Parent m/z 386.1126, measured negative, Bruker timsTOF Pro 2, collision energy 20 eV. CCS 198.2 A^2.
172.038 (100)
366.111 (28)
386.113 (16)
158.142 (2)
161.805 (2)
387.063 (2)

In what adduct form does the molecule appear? [M-H]-
Neutral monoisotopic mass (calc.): 387.1206
Which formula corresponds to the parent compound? C17H17F4N3O3
What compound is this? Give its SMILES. O=C(NCC(F)(F)c1cc(F)cc(F)c1)Nc1cc(C2CCOCC2)on1
